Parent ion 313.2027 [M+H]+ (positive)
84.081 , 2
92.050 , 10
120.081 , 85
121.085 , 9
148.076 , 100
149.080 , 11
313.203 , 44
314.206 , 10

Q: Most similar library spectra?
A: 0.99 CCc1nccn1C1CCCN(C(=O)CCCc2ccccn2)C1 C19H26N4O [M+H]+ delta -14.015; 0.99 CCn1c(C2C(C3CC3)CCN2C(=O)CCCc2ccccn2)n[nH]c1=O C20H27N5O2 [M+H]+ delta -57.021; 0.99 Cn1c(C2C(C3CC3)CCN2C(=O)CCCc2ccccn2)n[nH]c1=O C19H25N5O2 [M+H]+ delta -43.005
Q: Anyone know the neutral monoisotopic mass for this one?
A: 312.1950
Q: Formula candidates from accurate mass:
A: C18H24N4O (+1.3 ppm), C8H25FN10S (-4.5 ppm), C11H29N4O4P (+8.9 ppm), C15H28N4OS (-9.5 ppm), C18H29FOS (+10.0 ppm); 21 CHNOPSFCl formulas within 10 ppm
Q: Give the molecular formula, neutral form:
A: C18H24N4O
Q: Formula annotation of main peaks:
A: 148.076 C9H10NO+; 120.081 C8H10N+; 92.050 C6H6N+
Q: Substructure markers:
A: 84.081 = tetrahydropyridinium (piperidine type)
Q: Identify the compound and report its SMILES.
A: Cc1nccn1C1CCCN(C(=O)CCCc2ccccn2)C1
Q: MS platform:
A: Bruker timsTOF Pro 2
Q: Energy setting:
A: stepped 20/40/60 eV
Q: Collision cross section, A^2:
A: 165.3
